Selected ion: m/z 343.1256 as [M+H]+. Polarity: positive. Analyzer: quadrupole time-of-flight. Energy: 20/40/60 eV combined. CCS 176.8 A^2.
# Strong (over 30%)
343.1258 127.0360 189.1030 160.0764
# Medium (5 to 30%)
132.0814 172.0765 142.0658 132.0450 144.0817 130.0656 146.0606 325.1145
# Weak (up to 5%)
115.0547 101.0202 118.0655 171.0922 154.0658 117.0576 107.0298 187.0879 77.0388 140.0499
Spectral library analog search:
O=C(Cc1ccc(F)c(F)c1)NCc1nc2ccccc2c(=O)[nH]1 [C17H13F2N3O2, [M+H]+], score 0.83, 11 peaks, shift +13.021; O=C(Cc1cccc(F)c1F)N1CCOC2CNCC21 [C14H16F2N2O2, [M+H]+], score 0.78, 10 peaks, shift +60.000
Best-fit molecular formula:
C19H16F2N2O2
SMILES:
C1CC2(CN1C(=O)Cc1cc(F)ccc1F)C(=O)Nc1ccccc12
